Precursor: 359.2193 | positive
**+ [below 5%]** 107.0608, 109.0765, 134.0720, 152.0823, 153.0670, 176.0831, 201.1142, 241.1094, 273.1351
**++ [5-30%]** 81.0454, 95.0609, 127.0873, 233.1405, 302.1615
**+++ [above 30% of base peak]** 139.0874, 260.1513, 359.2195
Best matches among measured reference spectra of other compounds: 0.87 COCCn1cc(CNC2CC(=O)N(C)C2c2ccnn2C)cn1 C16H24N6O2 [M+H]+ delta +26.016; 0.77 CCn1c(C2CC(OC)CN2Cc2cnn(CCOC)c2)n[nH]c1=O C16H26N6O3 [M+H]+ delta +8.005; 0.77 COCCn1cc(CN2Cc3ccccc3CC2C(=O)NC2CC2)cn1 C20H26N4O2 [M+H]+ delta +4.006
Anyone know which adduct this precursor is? [M+H]+
Identify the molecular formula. C18H26N6O2
State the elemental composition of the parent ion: C18H27N6O2+
Peak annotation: 302.1615 C15H20N5O2+; 260.1513 C13H18N5O+; 233.1405 C12H17N4O+; 139.0874 C7H11N2O+; 81.0454 C4H5N2+
Propose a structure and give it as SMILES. COCCn1cc(CNC2CC(=O)N(C3CC3)C2c2ccnn2C)cn1
MS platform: Bruker timsTOF Pro 2
Collision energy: 20/40/60 eV combined
CCS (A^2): 180.3
